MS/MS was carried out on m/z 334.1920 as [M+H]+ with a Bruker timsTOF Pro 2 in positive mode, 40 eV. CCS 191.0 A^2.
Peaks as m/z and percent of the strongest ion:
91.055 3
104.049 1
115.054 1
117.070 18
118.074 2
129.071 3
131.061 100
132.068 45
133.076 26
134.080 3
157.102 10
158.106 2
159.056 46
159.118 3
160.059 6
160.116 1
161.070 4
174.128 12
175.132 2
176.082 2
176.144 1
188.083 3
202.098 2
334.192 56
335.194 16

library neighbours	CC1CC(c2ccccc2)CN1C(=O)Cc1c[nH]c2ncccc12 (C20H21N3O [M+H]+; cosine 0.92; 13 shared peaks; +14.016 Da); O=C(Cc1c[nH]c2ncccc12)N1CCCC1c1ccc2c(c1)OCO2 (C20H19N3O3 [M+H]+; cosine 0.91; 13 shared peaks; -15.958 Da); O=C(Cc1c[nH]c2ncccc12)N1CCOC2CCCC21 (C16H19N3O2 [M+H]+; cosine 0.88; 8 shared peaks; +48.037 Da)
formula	C21H23N3O
fragments	159.056 C9H7N2O+, 133.076 C8H9N2+, 132.068 C8H8N2+, 131.061 C8H7N2+, 117.070 C9H9+
smiles	CC1(C)C(c2ccccc2)CCN1C(=O)Cc1c[nH]c2ncccc12
